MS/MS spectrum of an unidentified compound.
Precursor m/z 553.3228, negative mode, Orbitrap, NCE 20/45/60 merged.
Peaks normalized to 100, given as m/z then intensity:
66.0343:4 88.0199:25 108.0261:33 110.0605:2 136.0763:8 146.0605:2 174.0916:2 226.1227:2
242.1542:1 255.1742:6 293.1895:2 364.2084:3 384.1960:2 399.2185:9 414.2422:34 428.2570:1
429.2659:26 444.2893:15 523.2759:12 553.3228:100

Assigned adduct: [M-H]-. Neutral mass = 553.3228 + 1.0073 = 554.3301 Da.
Tolerance 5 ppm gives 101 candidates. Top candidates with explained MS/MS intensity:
C26H41F3N8O2 -0.7 ppm, 92%
C28H44F6N2O2 -1.1 ppm, 85%
C27H45F2N6O2P -1.6 ppm, 100%
C28H45ClF2N6O -1.9 ppm, 95%
C33H44F2N2O3 -3.5 ppm, 99%
Coverage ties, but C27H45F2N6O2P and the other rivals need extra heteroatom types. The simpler C33H44F2N2O3 is right (-3.5 ppm; RDBE 12).
Can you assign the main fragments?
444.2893 C30H38NO2-, loss of C3H5F2NO
429.2659 C29H35NO2-, loss of C4H8F2NO
414.2422 C28H32NO2-, loss of C5H11F2NO
108.0261 C3H4F2NO-, loss of C30H39NO2
88.0199 C3H3FNO-, loss of C30H40FNO2
Result: Omaveloxolone | C33H44F2N2O3 | CC1(C)CCC2(NC(=O)C(C)(F)F)CCC3(C)C(C(=O)C=C4C5(C)C=C(C#N)C(=O)C(C)(C)C5CCC43C)C2C1
